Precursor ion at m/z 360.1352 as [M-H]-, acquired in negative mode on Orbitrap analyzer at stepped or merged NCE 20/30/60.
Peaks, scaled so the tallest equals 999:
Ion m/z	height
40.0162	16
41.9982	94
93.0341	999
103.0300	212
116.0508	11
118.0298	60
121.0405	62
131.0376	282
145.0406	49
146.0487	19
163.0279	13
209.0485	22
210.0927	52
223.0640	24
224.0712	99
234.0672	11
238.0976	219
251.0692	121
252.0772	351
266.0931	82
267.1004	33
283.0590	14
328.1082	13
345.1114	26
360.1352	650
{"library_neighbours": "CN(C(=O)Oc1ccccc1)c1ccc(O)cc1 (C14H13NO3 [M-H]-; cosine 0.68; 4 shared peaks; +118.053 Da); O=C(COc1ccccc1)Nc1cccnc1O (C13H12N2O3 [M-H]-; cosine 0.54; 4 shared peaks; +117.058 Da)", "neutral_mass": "361.1426", "candidate_formulas": "C21H19N3O3 (-0.5 ppm), C17H23F3NO2P (+1.7 ppm), C16H22F3N3OS (-3.0 ppm); 39 CHNOPSFCl formulas within 5 ppm", "formula": "C21H19N3O3", "fragments": "252.0772 C14H10N3O2-; 238.0976 C14H12N3O-; 131.0376 C8H5NO-; 103.0300 C6H3N2-; 93.0341 C6H5O-", "smiles": "COc1ccc(C=NNC(=O)c2cccnc2)cc1COc1ccccc1"}
